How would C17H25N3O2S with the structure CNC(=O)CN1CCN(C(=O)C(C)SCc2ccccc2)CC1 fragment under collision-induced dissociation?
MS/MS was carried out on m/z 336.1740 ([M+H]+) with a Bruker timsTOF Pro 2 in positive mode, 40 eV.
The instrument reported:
Mass	Abundance	assignment
91.054	1.00	C7H7+
97.076	0.04	C5H9N2+
98.084	0.02	C5H10N2+
99.092	0.46	C5H11N2+
117.070	0.10
156.049	0.03	C7H10NOS+
158.129	0.14	C7H16N3O+
186.082	0.02	C8H14N2OS+
